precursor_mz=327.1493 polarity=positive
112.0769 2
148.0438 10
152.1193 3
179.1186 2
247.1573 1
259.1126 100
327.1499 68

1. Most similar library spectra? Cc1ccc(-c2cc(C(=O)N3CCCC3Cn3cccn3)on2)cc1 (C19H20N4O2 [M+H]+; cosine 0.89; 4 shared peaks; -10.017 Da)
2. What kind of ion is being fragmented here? [M+H]+
3. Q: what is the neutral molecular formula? C14H22N4O3S
4. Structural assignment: C1CC(C(=O)N2CCCC2Cn2cccn2)N(S(C)(=O)=O)C1
5. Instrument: Bruker timsTOF Pro 2
6. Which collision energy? 20 eV
7. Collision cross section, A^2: 168.5
